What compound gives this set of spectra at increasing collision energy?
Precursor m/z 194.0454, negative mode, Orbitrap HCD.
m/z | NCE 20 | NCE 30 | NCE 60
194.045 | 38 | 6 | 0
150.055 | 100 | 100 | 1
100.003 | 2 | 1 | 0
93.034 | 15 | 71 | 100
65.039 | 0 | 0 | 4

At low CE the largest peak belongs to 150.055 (C8H8NO2-); by high CE, 93.034 (C6H5O-) is largest.
{"adduct": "[M-H]-", "fragments": "150.055 C8H8NO2-; 93.034 C6H5O-", "formula": "C9H9NO4", "class": "Organic acids and derivatives > Carboxylic acids and derivatives", "smiles": "O=C(O)CNC(=O)c1ccccc1O", "name": "Salicyluric acid"}
